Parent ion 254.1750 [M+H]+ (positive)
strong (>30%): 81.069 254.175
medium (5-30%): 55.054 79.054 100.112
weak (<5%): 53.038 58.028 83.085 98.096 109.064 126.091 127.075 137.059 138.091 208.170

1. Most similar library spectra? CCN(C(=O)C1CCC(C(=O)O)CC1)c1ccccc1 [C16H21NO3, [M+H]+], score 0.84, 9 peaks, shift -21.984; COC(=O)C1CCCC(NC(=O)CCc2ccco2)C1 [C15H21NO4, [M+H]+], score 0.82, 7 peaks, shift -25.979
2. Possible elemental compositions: C14H23NO3 (-0.3 ppm), C12H25F2NS (+0.6 ppm), C9H24ClN5O (+3.1 ppm), C8H24N5O2P (+3.8 ppm); 6 CHNOPSFCl formulas within 5 ppm
3. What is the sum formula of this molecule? C14H23NO3
4. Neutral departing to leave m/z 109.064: C7H15NO2
5. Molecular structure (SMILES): N1(C(=O)C2CCC(C(=O)O)CC2)CC(C)CC1C
6. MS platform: Orbitrap ID-X
7. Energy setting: merged NCE 20/45/60
